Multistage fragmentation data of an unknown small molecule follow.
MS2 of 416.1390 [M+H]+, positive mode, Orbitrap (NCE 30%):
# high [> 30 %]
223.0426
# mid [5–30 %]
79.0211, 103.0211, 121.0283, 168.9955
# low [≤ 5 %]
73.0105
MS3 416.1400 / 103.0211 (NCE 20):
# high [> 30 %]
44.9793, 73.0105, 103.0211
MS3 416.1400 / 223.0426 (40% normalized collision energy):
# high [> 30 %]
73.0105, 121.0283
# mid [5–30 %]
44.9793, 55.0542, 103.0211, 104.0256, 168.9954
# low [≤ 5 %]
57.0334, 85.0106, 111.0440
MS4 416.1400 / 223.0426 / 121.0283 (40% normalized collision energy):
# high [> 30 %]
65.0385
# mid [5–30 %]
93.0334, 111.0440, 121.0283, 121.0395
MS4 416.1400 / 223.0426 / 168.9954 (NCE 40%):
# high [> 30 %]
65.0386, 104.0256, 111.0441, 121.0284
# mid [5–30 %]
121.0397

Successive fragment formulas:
C19H22N5O4S+, minus C15H15N5O3 gives C4H7OS+
C19H22N5O4S+, minus C8H11N5O gives C11H11O3S+, minus C4H6 gives C7H5O3S+
FORMULA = C19H21N5O4S
SMILES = N#Cc1c(N2CCOCC2)n[nH]c1NC(=O)c1ccc(S(=O)(=O)CC2CC2)cc1
